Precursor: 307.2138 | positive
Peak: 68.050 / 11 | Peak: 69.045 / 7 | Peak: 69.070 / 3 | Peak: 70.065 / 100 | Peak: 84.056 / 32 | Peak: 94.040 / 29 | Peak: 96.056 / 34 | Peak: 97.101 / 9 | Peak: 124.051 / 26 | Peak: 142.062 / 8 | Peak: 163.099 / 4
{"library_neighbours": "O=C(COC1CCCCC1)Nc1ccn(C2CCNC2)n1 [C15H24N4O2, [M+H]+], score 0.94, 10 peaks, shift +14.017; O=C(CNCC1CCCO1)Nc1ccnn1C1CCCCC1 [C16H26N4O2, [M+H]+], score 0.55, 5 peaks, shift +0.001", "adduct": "[M+H]+", "neutral_mass": "306.2056", "formula": "C16H26N4O2", "fragments": "142.062 C5H8N3O2+; 124.051 C5H6N3O+; 97.101 C7H13+; 96.056 C4H6N3+; 94.040 C4H4N3+; 84.056 C3H6N3+; 70.065 C4H8N+; 68.050 C4H6N+", "groups": "amide; secondary amine; pyrrolidine; pyrazole", "name": "2-[(2-methylcyclohexyl)oxy]-N-[1-(pyrrolidin-3-yl)-1H-pyrazol-3-yl]acetamide", "smiles": "CC1CCCCC1OCC(=O)Nc1ccn(C2CCNC2)n1", "instrument": "Bruker timsTOF Pro 2", "collision_energy": "60 eV", "ccs": "182.4"}
